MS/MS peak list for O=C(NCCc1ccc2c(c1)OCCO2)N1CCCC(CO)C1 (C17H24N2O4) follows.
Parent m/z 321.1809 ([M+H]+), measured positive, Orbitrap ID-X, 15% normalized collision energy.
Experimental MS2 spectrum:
above 30% of base peak: 321.1807 [C17H25N2O4+] / 116.1068 [C6H14NO+]. 5-30%: 142.0861 [C7H12NO2+] / 180.1019 [C10H14NO2+] / 163.0753 [C10H11O2+]. below 5%: 98.0963 [C6H12N+].
